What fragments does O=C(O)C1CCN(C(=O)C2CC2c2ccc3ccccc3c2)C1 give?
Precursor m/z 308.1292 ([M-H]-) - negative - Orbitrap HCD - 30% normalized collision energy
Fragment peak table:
Faint (up to 5%): 68.050 [C4H6N-], 114.056 [C5H8NO2-], 169.065, 193.065 [C14H9O-], 195.081 [C14H11O-], 278.118 [C18H16NO2-]
Moderate (5 to 30%): 167.086 [C13H11-], 210.092 [C14H12NO-]
Intense (over 30%): 41.998 [CNO-], 264.139 [C18H18NO-], 308.129 [C19H18NO3-]
